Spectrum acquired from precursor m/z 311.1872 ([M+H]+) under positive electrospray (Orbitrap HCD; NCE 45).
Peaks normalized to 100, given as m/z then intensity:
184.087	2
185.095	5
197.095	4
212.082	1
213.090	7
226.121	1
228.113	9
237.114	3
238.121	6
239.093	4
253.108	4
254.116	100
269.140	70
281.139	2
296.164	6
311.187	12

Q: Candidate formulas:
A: C18H22N4O (+1.8 ppm), C15H23FN4O2 (-1.9 ppm), C10H26N6O3S (+3.9 ppm), C8H23FN10S (-4.1 ppm), C14H30O5S (-4.7 ppm); 12 CHNOPSFCl formulas within 5 ppm
Q: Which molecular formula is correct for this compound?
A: C18H22N4O
Q: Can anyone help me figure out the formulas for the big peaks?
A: 296.164 C17H20N4O+, 269.140 C15H17N4O+, 254.116 C14H14N4O+, 253.108 C14H13N4O+, 185.095 C11H11N3+
Q: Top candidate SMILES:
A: COc1ccccc1-c1c(C)nn2c(NC(C)C)cc(C)nc12
